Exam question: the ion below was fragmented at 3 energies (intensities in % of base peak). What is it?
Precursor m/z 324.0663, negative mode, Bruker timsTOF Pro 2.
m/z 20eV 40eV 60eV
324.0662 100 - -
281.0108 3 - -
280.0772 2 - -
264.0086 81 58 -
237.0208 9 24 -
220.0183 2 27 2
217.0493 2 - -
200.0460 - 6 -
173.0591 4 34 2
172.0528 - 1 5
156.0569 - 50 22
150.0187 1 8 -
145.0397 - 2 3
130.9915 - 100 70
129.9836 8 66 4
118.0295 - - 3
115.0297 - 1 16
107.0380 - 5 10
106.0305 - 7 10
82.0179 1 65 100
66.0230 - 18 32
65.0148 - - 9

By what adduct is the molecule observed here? [M-H]-. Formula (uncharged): C13H15N3O5S. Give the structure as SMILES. c1(OCCC)ccc(C(=O)O)cc1NS(=O)(=O)c1ncc[nH]1. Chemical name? 3-(1H-imidazole-2-sulfonamido)-4-propoxybenzoic acid.
